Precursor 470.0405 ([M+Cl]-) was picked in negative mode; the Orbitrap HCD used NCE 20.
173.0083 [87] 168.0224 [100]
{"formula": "C21H19ClFNO4S", "groups": "amide; sulfone; benzene ring; furan; aryl fluoride; aryl chloride", "smiles": "c1(C)cc(S(=O)(=O)C(CNC(=O)Cc2ccc(Cl)cc2)c2ccco2)ccc1F"}
